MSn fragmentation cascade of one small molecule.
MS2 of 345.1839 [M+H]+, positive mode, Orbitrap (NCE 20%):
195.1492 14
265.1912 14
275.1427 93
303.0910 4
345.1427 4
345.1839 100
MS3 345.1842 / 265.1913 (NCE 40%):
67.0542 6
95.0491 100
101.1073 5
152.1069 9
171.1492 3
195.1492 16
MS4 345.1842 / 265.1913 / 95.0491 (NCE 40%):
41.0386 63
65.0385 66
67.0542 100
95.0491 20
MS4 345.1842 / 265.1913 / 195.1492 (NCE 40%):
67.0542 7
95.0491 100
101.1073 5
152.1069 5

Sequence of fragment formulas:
C16H29N2O4S+, minus CH4O2S gives C15H25N2O2+, minus C9H18N2O gives C6H7O+
C16H29N2O4S+, minus CH4O2S gives C15H25N2O2+, minus C4H6O gives C11H19N2O+
Q: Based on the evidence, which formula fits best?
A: C16H28N2O4S
Q: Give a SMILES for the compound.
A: CC(C)C(=O)N1CCCN(C(=O)C2(S(C)(=O)=O)CCCC2)CC1
